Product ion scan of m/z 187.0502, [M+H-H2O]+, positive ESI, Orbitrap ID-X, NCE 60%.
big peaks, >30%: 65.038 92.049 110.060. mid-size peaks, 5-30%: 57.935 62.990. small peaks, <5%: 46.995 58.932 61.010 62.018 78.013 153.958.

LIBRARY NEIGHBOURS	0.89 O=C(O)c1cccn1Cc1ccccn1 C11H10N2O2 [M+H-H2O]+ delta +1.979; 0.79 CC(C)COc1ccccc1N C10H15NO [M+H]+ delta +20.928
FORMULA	C10H8N2O3
RDBE	8
SMILES	Cc1ccc2ncc(C(=O)O)c(=O)n2c1
